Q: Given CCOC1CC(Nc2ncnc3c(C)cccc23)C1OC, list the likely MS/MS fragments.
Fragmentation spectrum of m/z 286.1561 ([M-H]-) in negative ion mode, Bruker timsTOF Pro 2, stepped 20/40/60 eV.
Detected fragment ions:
157.0787 <34.1>
171.0552 <2.8>
184.0879 <30.7>
225.0897 <51.9>
286.1567 <100.0>
